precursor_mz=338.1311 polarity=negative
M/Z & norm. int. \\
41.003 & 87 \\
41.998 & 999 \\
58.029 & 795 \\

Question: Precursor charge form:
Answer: [M-H]-
Question: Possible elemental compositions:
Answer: C19H18FN3O2 (+0.2 ppm), C11H20ClF2N7O (-0.6 ppm), C21H22ClNO (-1.8 ppm), C16H22ClF4N (+2.0 ppm), C14H18F5N3O (+4.0 ppm); 26 CHNOPSFCl formulas within 5 ppm
Question: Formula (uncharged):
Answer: C19H18FN3O2
Question: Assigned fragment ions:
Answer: 58.029 C2H4NO-, 41.998 CNO-, 41.003 C2HO-
Question: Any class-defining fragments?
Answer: 41.998 = cyanate
Question: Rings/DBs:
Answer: 12
Question: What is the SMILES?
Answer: Fc1ccc2c(c1)c(C(=O)NC(CC(N)=O)c1ccccc1)cn2C
Question: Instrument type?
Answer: Orbitrap ID-X
Question: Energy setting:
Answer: NCE 60
